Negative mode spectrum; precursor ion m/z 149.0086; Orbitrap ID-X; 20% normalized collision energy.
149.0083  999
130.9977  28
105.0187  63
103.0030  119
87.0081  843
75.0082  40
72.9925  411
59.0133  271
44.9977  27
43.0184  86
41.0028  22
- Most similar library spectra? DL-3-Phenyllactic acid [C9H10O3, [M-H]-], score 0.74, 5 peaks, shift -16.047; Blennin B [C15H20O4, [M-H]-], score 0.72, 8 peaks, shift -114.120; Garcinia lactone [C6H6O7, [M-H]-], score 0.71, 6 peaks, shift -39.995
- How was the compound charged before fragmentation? [M-H]-
- Deduce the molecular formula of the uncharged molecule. C4H6O6
- Product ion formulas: 103.0030 C3H3O4-, 87.0081 C3H3O3-, 72.9925 C2HO3-, 59.0133 C2H3O2-, 43.0184 C2H3O-
- Name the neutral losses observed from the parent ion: CH2O2 (formic acid (or H2O + CO)) to 103.0030
- Class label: Carbohydrates and carbohydrate conjugates
- Proposed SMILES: O=C(O)C(O)C(O)C(=O)O
- State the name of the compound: Tartaric acid
